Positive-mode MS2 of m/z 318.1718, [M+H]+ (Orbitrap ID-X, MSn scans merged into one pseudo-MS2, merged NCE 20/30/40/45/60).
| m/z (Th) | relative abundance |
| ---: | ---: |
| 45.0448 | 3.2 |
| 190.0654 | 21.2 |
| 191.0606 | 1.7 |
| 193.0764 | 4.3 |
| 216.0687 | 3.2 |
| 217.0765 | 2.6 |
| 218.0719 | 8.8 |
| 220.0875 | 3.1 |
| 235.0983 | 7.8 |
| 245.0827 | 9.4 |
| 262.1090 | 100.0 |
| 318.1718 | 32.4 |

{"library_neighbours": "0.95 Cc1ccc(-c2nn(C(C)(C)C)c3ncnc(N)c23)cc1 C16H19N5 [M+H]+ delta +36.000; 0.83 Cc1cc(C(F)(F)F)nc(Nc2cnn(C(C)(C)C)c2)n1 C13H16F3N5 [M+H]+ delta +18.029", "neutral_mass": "317.1640", "formula": "C19H19N5", "fragments": "262.1090 C15H12N5+; 245.0827 C15H9N4+", "class": "Benzenoids / Naphthalenes", "groups": "benzene ring, pyrazole, pyrimidine", "smiles": "CC(C)(C)n1nc(-c2cccc3ccccc23)c2c(N)ncnc21"}
